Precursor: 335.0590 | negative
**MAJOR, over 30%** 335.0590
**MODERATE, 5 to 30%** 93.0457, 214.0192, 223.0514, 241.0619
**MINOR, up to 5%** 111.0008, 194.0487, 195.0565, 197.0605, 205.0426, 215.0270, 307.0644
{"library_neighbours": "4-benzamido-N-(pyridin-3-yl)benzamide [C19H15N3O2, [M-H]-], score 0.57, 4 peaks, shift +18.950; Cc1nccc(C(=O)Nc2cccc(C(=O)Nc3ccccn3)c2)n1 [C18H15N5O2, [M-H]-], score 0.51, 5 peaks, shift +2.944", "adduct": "[M-H]-", "neutral_mass": "336.0666", "formula": "C19H13ClN2O2", "fragments": "223.0514 C13H7N2O2-, 215.0270 C13H8ClO-, 214.0192 C13H7ClO-, 195.0565 C12H7N2O-, 93.0457 C5H5N2-", "groups": "amide, ketone, benzene ring, pyridine, aryl chloride", "smiles": "O=C(Nc1ccncc1)c1ccccc1C(=O)c1ccc(Cl)cc1", "instrument": "Orbitrap ID-X", "collision_energy": "NCE 20/45/60 merged"}
